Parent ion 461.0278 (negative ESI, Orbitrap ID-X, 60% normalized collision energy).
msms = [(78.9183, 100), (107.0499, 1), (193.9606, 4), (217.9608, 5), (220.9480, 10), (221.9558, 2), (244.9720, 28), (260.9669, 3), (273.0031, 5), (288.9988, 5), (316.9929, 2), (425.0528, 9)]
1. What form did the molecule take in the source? [M+Cl]-
2. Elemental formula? C21H19BrN2O3
3. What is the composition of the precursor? C21H19BrClN2O3-
4. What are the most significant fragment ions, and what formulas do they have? 288.9988 C13H10BrN2O-, 273.0031 C13H10BrN2-, 260.9669 C11H6BrN2O-, 244.9720 C11H6BrN2-, 217.9608 C10H5BrN-, 193.9606 C8H5BrN-, 78.9183 Br-
5. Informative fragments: 78.9183 = bromide
6. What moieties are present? ketone, carbamate, benzene ring, indole, pyrrolidine, aryl bromide
7. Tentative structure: O=C(c1c[nH]c2ccc(Br)cc12)C1CCCN1C(=O)OCc1ccccc1
